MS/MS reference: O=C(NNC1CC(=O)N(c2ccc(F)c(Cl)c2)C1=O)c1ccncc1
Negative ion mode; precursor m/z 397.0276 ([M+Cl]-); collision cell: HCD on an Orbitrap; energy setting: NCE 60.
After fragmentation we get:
136.051:100 65.998:12 57.009:28
